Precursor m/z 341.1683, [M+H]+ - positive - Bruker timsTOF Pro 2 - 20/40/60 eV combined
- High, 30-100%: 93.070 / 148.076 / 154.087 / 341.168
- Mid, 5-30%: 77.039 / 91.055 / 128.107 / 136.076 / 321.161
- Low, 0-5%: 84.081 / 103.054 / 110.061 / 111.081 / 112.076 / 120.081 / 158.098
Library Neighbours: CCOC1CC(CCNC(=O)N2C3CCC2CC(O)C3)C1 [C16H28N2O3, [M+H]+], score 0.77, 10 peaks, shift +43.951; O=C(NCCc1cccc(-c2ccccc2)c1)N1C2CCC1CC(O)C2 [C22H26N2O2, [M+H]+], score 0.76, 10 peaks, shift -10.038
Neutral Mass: 340.1598
Candidate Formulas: C17H22F2N2O3 (+3.5 ppm), C18H29O2PS (-4.6 ppm), C14H26F2N2O3S (-6.5 ppm), C12H21ClN10 (-8.5 ppm); 45 CHNOPSFCl formulas within 10 ppm
Formula: C17H22F2N2O3
Precursor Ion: C17H23F2N2O3+
Fragments: 321.161 C17H22FN2O3+, 136.076 C8H10NO+, 128.107 C7H14NO+, 120.081 C8H10N+, 112.076 C6H10NO+, 93.070 C7H9+, 91.055 C7H7+, 77.039 C6H5+
Neutral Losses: FH (hydrogen fluoride) to 321.161
Diagnostic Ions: 91.055 = benzyl/tropylium; 84.081 = tetrahydropyridinium (piperidine type); 77.039 = phenyl
Smiles: O=C(NCCc1ccccc1OC(F)F)N1C2CCC1CC(O)C2
